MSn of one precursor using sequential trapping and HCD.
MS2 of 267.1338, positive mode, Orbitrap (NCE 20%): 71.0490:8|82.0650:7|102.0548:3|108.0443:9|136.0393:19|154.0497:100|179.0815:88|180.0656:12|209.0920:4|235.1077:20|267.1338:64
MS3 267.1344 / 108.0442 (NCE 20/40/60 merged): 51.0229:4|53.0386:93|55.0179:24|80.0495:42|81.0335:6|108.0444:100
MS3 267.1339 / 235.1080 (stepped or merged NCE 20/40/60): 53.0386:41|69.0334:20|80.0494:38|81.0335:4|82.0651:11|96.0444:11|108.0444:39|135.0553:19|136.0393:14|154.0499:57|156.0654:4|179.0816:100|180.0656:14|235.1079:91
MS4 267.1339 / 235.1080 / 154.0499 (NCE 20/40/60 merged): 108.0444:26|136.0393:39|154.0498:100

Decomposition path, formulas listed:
C13H19N2O4+, minus C7H13NO3 gives C6H6NO+
C13H19N2O4+, minus CH4O gives C12H15N2O3+
Adduct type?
[M+H]+
Elemental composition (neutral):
C13H18N2O4
Candidate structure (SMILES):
COCC1CN(C(=O)c2ncoc2C2CC2)CCO1
